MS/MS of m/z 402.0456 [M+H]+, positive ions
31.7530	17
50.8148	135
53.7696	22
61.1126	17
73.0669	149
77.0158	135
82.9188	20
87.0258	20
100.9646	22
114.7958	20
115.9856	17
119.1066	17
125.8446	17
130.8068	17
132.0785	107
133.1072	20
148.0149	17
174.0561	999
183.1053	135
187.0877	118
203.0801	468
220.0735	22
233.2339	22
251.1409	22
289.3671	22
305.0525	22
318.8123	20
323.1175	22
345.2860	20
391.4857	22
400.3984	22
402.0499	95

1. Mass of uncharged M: 401.0375
2. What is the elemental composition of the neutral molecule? C18H16BrN3O3
3. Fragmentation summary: 187.0877 C11H11N2O+, 174.0561 C10H8NO2+
4. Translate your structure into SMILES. O=C(CNC(=O)c1ccc2c(c1)CCC(=O)N2)Nc1ccc(Br)cc1
5. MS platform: Bruker timsTOF Pro 2
6. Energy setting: 40 eV
7. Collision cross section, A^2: 278.3
